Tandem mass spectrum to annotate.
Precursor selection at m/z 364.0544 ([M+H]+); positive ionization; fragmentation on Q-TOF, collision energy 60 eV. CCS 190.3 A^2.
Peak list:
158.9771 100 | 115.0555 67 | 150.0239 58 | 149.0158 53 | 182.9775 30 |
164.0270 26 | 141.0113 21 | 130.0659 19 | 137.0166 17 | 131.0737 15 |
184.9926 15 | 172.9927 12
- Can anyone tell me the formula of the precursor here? C15H20Cl2NO3S+
- Major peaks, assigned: 182.9775 C9H5Cl2+; 164.0270 C9H7ClN+; 158.9771 C7H5Cl2+; 150.0239 C4H8NO3S+; 149.0158 C9H6Cl+; 137.0166 C8H6Cl+; 130.0659 C9H8N+; 115.0555 C9H7+
- Suggest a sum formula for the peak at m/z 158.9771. C7H5Cl2+
- Formula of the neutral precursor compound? C15H19Cl2NO3S
- Substance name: N-[(1R,2S)-2-(2,4-dichlorophenyl)cyclopropyl]-2-(2-methylpropane-2-sulfonyl)acetamide
- Report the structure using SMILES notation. CC(C)(C)S(=O)(=O)CC(=O)NC1CC1c1ccc(Cl)cc1Cl
